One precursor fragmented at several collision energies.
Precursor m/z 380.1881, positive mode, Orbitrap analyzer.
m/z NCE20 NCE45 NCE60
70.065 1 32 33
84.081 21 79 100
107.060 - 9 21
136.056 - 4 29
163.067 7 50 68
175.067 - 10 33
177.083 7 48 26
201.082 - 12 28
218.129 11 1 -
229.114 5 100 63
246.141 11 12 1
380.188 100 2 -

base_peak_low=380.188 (C21H23FN5O+); base_peak_high=84.081 (C5H10N+)
adduct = [M+H]+
formula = C21H22FN5O
smiles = O=C(CCc1cncnc1)N1CCCCC1c1ncc(-c2cccc(F)c2)[nH]1
